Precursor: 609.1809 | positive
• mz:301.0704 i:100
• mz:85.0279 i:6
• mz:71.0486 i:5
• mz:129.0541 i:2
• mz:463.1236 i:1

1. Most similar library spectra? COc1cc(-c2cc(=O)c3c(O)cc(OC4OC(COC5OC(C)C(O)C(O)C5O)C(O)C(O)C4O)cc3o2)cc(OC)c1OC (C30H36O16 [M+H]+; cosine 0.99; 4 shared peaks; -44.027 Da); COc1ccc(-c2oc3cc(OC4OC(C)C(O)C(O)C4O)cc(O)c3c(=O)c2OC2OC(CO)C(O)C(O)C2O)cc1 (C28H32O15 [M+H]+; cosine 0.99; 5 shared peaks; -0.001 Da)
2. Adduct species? [M+H]+
3. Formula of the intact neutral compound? C28H32O15
4. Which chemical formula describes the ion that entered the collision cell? C28H33O15+
5. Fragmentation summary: 301.0704 C16H13O6+; 85.0279 C4H5O2+; 71.0486 C4H7O+
6. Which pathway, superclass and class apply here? Shikimates and Phenylpropanoids > Flavonoids
7. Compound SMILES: O1C(C)C(O)C(O)C(O)C1OCC1OC(Oc2cc(O)c3c(=O)cc(-c4ccc(OC)c(O)c4)oc3c2)C(O)C(O)C1O
8. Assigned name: diosmin
9. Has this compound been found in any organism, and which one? Citrus reticulata, Citrus deliciosa, Pratia nummularia, Mentha x piperita and others
10. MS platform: Orbitrap ID-X
11. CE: NCE 30
